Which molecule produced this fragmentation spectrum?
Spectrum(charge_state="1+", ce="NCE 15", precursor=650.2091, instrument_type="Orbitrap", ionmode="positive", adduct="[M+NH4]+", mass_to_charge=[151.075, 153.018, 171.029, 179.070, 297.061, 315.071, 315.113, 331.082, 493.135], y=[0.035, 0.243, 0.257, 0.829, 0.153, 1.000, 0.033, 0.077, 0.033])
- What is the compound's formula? C30H32O15
- Write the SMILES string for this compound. C12OC3(O)CC(C)(O1)C1(OC4OC(COC(=O)c5cc(O)c(O)c(O)c5)C(O)C(O)C4O)CC3C21COC(=O)c1ccccc1
- Assigned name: galloylpaeoniflorin
